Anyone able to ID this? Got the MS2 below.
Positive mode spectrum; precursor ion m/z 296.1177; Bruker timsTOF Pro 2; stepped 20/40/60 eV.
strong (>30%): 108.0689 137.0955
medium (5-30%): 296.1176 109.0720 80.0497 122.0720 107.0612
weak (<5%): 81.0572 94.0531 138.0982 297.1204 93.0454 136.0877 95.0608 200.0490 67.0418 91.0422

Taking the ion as [M+H]+, the neutral mass is 296.1177 - 1.0073 = 295.1104 Da.
Neutral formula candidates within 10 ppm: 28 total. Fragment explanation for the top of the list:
C12H17N5O2S +0.4 ppm, 98%
C9H18FN5O3S -3.4 ppm, 98%
C9H15F2N5O4 +4.1 ppm, 98%
C12H14FN5O3 +8.0 ppm, 98%
Although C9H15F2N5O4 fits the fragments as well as C12H17N5O2S does, the formula is C12H17N5O2S (+0.4 ppm, RDBE 7).
Breaking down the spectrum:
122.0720 C6H8N3+, loss of C6H10N2O2S
108.0689 C6H8N2+, loss of C6H10N3O2S
107.0612 C6H7N2+, loss of C6H11N3O2S
94.0531 C5H6N2+, loss of C7H12N3O2S
80.0497 C5H6N+, loss of C7H12N4O2S
Solution: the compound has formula C12H17N5O2S and SMILES CCn1cc(S(=O)(=O)Nc2cccnc2N(C)C)cn1.
